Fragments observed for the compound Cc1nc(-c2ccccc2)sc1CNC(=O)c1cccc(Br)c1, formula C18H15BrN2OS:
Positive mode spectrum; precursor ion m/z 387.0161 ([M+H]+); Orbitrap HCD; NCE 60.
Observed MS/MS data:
m/z 44.9794 (I 10)
m/z 73.0106 (I 5)
m/z 85.0107 (I 61)
m/z 104.0495 (I 14) "C7H6N+"
m/z 121.0107 (I 69)
m/z 172.9598 (I 3)
m/z 176.0530 (I 25) "C10H10NS+"
m/z 182.9442 (I 35) "C7H4BrO+"
m/z 188.0529 (I 100) "C11H10NS+"
m/z 189.0607 (I 7) "C11H11NS+"
